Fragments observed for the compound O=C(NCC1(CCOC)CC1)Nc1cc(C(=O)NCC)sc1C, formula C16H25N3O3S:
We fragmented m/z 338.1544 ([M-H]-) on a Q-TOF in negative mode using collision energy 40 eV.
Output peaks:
strong (>30%): 183.060 [C8H11N2OS-] 130.034 85.012
medium (5-30%): 112.023 [C5H6NS-]
weak (<5%): 111.016 [C5H5NS-] 78.038
